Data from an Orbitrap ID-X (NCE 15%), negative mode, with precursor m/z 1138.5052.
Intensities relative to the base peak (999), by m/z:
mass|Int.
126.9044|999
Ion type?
[M-H]-
Candidate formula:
C20H14I6N2O6
Label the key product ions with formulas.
126.9044 I-
Substructure-indicative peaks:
126.9044 = iodide
Index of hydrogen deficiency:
12
Which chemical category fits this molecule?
Benzoic acids and derivatives
Substructures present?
carboxylic acid, amide, benzene ring
Identify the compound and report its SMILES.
O=C(CCCCC(=O)Nc1c(I)cc(I)c(C(=O)O)c1I)Nc1c(I)cc(I)c(C(=O)O)c1I
Library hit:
Iodipamide
